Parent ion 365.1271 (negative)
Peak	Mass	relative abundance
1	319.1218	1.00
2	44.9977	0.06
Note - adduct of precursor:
[M+HCOO]-
Best-fit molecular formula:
C17H21ClN2O2
Which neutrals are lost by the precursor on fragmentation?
CH2O2 (formic acid from the adduct) to 319.1218
Elucidated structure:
C1CCC(NC(=O)c2cc(NC(=O)C3CC3)ccc2Cl)CC1
MS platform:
Orbitrap ID-X
CE:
NCE 20
